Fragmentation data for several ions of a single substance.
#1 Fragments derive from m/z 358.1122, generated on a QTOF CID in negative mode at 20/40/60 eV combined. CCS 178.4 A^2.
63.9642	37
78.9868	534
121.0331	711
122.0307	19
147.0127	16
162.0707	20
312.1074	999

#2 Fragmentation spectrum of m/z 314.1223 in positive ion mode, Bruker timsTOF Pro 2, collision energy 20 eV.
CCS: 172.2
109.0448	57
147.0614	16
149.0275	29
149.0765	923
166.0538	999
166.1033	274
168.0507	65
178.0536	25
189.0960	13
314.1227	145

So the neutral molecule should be 313.1140 from 358.1122 as [M+HCOO]-; 313.1150 from 314.1223 as [M+H]+.
{"formula": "C15H20FNO3S", "fragments": "from the [M+H]+ precursor, 166.1033 C10H13FN+, 166.0538 C5H12NO3S+, 149.0765 C10H10F+, 109.0448 C7H6F+", "smiles": "CCCS(=O)(=O)CC(=O)NCC1(c2cccc(F)c2)CC1"}
